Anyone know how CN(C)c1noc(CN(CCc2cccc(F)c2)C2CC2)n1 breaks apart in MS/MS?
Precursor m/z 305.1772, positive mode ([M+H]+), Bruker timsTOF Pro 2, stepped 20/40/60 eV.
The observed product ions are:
- major [> 30 %]: 103.054 [C8H7+]; 123.061 [C8H8F+]; 192.119 [C12H15FN+]
- moderate [5–30 %]: 77.039 [C6H5+]
- minor [≤ 5 %]: 194.132; 305.178 [C16H22FN4O+]
Collision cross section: 167.4
